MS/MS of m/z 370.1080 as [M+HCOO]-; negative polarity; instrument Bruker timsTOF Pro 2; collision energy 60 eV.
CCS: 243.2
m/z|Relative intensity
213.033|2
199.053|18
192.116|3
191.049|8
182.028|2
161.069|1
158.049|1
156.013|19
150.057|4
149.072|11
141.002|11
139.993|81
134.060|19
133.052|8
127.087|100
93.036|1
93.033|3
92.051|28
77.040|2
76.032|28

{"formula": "C14H19N3O4S", "smiles": "CNC(=O)c1ccc(S(=O)(=O)N2CCNC(=O)CC2C)cc1", "name": "N-methyl-4-[(7-methyl-5-oxo-1,4-diazepan-1-yl)sulfonyl]benzamide"}
